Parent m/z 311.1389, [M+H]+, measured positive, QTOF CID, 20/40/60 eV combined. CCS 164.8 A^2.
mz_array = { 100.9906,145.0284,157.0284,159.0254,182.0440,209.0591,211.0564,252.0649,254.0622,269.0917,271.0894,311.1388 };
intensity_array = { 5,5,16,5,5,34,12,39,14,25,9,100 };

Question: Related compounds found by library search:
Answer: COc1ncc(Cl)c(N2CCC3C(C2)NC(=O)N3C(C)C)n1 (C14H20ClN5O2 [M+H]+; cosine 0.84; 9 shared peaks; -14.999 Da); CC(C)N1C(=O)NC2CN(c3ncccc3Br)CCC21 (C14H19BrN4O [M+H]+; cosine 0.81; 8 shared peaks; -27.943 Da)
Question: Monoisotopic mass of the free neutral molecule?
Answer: 310.1309
Question: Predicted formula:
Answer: C13H19ClN6O
Question: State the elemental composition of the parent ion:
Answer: C13H20ClN6O+
Question: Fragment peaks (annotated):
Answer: 269.0917 C10H14ClN6O+; 252.0649 C10H11ClN5O+; 209.0591 C9H10ClN4+; 157.0284 C5H6ClN4+; 145.0284 C4H6ClN4+
Question: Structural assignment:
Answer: CC(C)N1C(=O)NC2CN(c3ncnc(N)c3Cl)CCC21
